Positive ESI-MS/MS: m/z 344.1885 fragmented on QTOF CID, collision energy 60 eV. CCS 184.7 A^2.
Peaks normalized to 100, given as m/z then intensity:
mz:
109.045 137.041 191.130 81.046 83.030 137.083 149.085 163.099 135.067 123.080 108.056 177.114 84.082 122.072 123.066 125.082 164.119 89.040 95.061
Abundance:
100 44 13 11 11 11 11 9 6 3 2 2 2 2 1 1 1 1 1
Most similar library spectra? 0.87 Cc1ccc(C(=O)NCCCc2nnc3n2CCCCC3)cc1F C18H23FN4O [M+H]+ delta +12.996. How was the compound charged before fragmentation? [M+H]+. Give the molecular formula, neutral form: C18H22FN5O. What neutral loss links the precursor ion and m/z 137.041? C10H17N5. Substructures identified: amide, benzene ring, pyrrolidine, pyrimidine, aryl fluoride. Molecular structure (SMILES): CNc1cc(N2CCCC2CNC(=O)c2cc(F)ccc2C)ncn1.
